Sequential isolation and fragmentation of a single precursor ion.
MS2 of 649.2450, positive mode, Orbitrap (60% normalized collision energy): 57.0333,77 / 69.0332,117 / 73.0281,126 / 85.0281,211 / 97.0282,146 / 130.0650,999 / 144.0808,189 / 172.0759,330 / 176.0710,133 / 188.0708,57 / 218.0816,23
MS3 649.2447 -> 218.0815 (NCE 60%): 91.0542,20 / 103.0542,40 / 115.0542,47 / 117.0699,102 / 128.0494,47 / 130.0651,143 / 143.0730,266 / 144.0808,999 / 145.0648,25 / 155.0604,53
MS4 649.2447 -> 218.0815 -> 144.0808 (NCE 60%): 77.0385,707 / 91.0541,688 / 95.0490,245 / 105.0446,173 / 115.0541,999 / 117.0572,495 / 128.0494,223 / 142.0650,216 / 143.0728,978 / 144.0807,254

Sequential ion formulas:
C27H41N2O16+ -(C15H29NO13)-> C12H12NO3+ -(C2H2O3)-> C10H10N+
- Which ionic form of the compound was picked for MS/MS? [M+NH4]+
- Which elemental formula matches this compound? C27H37NO16
- What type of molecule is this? Organoheterocyclic compounds > Indoles and derivatives > Indolyl carboxylic acids and derivatives
- Give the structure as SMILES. O=C(O)Cc1cn(C2OCC(OC3OC(CO)C(O)C(O)C3O)C(O)C2OC2OC(CO)C(O)C(O)C2O)c2ccccc12
